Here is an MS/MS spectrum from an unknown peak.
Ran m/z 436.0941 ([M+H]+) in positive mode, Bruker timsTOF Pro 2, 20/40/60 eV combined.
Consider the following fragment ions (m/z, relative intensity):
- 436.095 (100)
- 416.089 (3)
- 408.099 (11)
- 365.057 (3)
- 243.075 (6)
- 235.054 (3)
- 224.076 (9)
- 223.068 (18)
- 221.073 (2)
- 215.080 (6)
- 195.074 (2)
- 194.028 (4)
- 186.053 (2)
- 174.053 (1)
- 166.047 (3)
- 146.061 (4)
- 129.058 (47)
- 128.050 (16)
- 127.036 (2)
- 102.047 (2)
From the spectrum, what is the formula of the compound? C20H16F3N3O3S. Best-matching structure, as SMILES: FC(F)(F)c1ccc(C2C(=O)NCCN2S(=O)(=O)c2cccc3ncccc23)cc1.
